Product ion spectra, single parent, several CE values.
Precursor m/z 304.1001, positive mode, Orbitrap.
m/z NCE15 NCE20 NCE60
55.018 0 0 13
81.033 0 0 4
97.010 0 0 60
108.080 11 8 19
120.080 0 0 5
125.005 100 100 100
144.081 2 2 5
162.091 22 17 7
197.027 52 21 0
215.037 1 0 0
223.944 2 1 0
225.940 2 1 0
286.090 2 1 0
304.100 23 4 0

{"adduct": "[M+H]+", "fragments": "197.027 C9H9O3S+, 162.091 C10H12NO+, 125.005 C6H5OS+, 108.080 C7H10N+, 97.010 C5H5S+, 55.018 C3H3O+", "formula": "C16H17NO3S", "smiles": "Cc1ccccc1NC(=O)CCS(=O)(=O)c1ccccc1"}
